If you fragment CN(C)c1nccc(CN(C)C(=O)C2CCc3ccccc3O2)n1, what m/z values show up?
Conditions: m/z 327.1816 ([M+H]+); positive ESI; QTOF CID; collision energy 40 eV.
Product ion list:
# STRONG, above 30% of base peak
166.1221, 151.0984
# MEDIUM, 5-30%
133.0655, 105.0708, 165.1140, 221.1405, 124.0877
# WEAK, below 5%
136.0880, 150.1033
Ion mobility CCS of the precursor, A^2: 175.0
